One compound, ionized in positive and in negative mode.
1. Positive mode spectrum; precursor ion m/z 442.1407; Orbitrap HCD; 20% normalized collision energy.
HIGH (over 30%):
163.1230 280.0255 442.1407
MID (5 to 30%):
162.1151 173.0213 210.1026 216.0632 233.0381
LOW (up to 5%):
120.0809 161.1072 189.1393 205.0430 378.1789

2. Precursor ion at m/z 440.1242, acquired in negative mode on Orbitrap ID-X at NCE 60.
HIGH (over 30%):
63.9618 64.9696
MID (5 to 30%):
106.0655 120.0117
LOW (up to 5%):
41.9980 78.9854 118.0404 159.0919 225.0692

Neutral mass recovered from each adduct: 441.1334 from 442.1407 as [M+H]+; 441.1315 from 440.1242 as [M-H]-.
formula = C20H22F3N3O3S
fragments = from the [M-H]- precursor, 225.0692 C10H13N2O2S-, 120.0117 C3H6NO2S-, 106.0655 C7H8N-, 64.9696 HO2S-, 63.9618 O2S-
smiles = O=C(NCCS(=O)(=O)N1CCN(c2ccccc2)CC1)c1ccccc1C(F)(F)F
